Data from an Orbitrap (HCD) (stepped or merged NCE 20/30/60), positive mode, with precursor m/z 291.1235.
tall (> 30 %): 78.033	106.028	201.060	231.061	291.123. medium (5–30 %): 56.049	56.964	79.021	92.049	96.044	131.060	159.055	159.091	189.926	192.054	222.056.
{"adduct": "[M+H-H2O]+", "formula": "C17H16N4O2", "class": "Organoheterocyclic compounds > Azoles > Pyrazoles", "smiles": "Cc1c(NC(=O)c2cccnc2)c(=O)n(-c2ccccc2)n1C", "name": "nifenazone"}
